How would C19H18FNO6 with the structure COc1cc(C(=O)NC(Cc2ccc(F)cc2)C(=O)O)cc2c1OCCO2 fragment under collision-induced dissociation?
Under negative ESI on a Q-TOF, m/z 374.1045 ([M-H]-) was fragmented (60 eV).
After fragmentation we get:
m/z	Intensität	Zuordnung
95.0296	24.8	C6H4F-
109.0455	64.2	C7H6F-
121.0452	14.6	C8H6F-
122.0005	30.7
150.0327	100.0
175.0269	16.2
176.0350	12.1	C9H6NO3-
178.0146	56.0	C8H4NO4-
Collision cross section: 191.9
